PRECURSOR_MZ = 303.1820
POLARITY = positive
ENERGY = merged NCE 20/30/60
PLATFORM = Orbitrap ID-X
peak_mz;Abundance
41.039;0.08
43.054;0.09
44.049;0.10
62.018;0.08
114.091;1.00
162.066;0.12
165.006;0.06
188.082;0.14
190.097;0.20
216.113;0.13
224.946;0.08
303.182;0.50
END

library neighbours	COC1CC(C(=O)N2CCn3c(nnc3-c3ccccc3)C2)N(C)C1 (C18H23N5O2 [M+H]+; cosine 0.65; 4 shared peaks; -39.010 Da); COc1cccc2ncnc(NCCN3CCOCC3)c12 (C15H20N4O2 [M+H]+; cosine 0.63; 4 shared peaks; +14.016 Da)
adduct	[M+H]+
neutral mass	302.1743
candidate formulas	C16H22N4O2 (+1.5 ppm), C14H27N2O3P (-4.0 ppm), C15H27ClN2O2 (-4.6 ppm); 10 CHNOPSFCl formulas within 5 ppm
formula	C16H22N4O2
fragments	190.097 C10H12N3O+; 188.082 C10H10N3O+; 114.091 C6H12NO+
smiles	c1cccc2c1nc(NCCNC(=O)C(C)C)c(=O)n2CC
